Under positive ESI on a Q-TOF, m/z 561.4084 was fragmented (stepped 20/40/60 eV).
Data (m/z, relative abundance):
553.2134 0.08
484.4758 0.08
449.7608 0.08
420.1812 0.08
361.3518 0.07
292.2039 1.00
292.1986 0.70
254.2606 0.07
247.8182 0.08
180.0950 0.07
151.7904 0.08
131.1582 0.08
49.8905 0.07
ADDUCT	[2M+Na]+
FORMULA	C14H27N3O2
PRECURSOR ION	C28H54N6NaO4+
